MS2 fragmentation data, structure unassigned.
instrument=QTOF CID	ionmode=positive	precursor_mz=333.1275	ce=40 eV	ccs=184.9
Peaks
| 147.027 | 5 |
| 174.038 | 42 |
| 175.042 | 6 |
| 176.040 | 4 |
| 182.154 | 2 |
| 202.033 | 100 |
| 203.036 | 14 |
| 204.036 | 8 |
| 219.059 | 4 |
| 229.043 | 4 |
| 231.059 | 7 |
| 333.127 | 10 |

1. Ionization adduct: [M+H]+
2. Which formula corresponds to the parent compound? C17H20N2O3S
3. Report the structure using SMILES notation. c1cc(C(=O)NCC2(O)CCOC2C)c(C)nc1-c1cccs1
4. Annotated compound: N-[(3-hydroxy-2-methyloxolan-3-yl)methyl]-2-methyl-6-(thiophen-2-yl)pyridine-3-carboxamide
